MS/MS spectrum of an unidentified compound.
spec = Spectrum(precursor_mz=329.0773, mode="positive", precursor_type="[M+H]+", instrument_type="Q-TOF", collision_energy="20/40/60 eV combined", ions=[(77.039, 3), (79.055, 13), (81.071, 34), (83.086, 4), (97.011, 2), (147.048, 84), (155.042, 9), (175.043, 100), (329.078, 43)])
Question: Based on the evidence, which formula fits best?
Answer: C14H14F2N2O3S
Question: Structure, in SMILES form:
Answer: O=S1(=O)CCCC(Cc2nc(-c3ccc(F)cc3F)no2)C1
